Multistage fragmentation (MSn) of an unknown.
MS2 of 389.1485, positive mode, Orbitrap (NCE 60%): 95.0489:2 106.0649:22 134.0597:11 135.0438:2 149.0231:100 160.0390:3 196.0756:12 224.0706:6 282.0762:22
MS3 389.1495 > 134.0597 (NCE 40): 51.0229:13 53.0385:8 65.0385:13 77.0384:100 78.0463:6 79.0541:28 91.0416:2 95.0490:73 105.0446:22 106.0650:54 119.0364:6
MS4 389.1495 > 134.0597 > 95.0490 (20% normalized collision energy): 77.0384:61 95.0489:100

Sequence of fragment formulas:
C23H21N2O4+ -(C15H13NO3)-> C8H8NO+ -(C2HN)-> C6H7O+
Q: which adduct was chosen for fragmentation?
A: [M+H]+
Q: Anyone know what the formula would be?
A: C23H20N2O4
Q: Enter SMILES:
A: Cc1ccc(C(=O)N(C)c2ccccc2)cc1NC(=O)c1ccc2c(c1)OCO2
